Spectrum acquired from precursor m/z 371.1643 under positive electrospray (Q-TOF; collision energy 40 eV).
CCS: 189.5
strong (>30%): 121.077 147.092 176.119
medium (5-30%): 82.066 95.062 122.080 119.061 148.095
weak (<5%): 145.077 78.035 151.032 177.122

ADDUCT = [M+H]+
NEUTRAL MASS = 370.1560
PRECURSOR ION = C20H24ClN4O+
FORMULA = C20H23ClN4O
RDBE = 11
SMILES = c1(Cl)ccccc1C1(NC(=O)CN2CCN(c3ccccn3)CC2)CC1
